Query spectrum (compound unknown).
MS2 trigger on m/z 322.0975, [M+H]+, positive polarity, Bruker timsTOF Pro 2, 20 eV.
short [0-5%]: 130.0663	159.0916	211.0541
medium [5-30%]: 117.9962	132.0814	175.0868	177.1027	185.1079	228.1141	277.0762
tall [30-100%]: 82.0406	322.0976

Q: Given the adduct [M+H]+, what is the neutral mass? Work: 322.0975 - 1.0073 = 321.0902 Da.
Formula: C13H15N5O3S, +2.1 ppm, RDBE 9 (one of 66 candidates at 10 ppm).
MS2 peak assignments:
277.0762 C12H13N4O2S+, loss of formamide (or NH3 + CO) (CH3NO)
177.1027 C10H13N2O+, loss of C3H3N3O2S
175.0868 C10H11N2O+, loss of C3H5N3O2S
159.0916 C10H11N2+, loss of C3H5N3O3S
132.0814 C9H10N+, loss of C4H6N4O3S
130.0663 C9H8N+, loss of C4H8N4O3S
82.0406 C3H4N3+, loss of C10H12N2O3S
Substructures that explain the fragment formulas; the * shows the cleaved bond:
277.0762 *C1Cc2ccccc2CN1S(=O)(=O)c1cnnn1C
177.1027 *N1Cc2ccccc2CC1C(N)=O
175.0868 *N1Cc2ccccc2CC1C(N)=O
132.0814 *C1Cc2ccccc2CN1*
Formula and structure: C13H15N5O3S; Cn1nncc1S(=O)(=O)N1Cc2ccccc2CC1C(N)=O
